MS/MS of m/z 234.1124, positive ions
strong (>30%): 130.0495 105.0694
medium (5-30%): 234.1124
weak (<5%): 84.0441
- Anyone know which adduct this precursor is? [M+H]+
- Assigned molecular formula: C13H15NO3
- Give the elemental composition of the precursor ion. C13H16NO3+
- Annotate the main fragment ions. 130.0495 C5H8NO3+; 105.0694 C8H9+
- Translate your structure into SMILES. c1ccccc1C(C)N1CC(C(=O)O)CC1=O
- MS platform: Orbitrap ID-X
- CE: NCE 15%
